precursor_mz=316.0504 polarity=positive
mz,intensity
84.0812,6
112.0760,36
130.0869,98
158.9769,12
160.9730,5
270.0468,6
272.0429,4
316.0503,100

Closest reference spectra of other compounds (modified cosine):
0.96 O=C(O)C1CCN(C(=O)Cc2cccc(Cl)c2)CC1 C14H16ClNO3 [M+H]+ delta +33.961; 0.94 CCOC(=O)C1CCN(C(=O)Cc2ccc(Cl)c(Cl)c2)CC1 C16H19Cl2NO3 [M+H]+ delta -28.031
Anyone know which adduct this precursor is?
[M+H]+
Possible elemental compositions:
C14H15Cl2NO3 (+0.7 ppm), C10H7F6N3O2 (-3.6 ppm), C11H6FN9S (-6.2 ppm), C11H14ClF3NO2P (+9.0 ppm), C8H7F2N9OS (-9.9 ppm); 70 CHNOPSFCl formulas within 10 ppm
Empirical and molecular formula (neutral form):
C14H15Cl2NO3
Key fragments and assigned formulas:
270.0468 C13H14Cl2NO+, 158.9769 C7H5Cl2+, 130.0869 C6H12NO2+, 112.0760 C6H10NO+, 84.0812 C5H10N+
Are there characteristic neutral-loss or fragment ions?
84.0812 = tetrahydropyridinium (piperidine type)
Rings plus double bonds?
7
Compound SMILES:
O=C(O)C1CCN(C(=O)Cc2ccc(Cl)c(Cl)c2)CC1
MS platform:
Bruker timsTOF Pro 2
Energy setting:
20 eV
CCS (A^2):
171.5
